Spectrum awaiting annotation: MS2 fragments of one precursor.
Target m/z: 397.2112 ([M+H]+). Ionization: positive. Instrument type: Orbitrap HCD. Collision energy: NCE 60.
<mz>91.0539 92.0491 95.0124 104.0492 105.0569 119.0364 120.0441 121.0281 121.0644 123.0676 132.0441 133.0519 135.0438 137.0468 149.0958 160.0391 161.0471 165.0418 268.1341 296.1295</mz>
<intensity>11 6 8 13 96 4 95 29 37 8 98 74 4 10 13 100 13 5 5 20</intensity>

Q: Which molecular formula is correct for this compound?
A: C23H28N2O4
Q: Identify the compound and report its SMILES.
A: CC(C)c1ccccc1OCC(=O)Nc1ccc(C(=O)NCC2CCCO2)cc1
